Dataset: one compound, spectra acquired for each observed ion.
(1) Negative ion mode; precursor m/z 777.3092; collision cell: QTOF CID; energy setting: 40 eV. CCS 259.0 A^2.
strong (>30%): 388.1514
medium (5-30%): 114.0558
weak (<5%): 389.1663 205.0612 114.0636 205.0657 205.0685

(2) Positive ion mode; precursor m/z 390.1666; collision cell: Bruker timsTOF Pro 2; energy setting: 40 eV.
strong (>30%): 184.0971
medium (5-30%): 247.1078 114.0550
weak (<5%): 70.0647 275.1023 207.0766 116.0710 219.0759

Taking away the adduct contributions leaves 389.1582 from 777.3092 as [2M-H]-; 389.1593 from 390.1666 as [M+H]+.
{"formula": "C19H23N3O6", "fragments": "from the [2M-H]- precursor, 388.1514 C19H22N3O6-; 114.0558 C5H8NO2-", "smiles": "COc1cc2ncn(CCCC(=O)N3CCCC3C(=O)O)c(=O)c2cc1OC", "name": "(2R)-1-[4-(6,7-dimethoxy-4-oxo-3,4-dihydroquinazolin-3-yl)butanoyl]pyrrolidine-2-carboxylic acid"}
